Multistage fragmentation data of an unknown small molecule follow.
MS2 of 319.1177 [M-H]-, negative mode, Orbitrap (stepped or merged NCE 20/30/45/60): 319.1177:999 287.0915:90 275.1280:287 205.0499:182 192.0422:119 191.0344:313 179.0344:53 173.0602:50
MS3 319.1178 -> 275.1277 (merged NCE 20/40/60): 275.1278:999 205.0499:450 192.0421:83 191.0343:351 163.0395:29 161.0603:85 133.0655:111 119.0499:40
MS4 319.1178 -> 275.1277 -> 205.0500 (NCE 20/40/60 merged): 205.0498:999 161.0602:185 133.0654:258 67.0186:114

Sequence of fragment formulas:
C17H19O6- -(CO2)-> C16H19O4- -(C5H10)-> C11H9O4-
{"formula": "C17H20O6", "np_class": "Polyketides; Cyclic polyketides", "name": "mycophenolic acid", "smiles": "COc1c(C)c2c(c(O)c1CC=C(C)CCC(=O)O)C(=O)OC2", "main_genus": "Penicillium"}
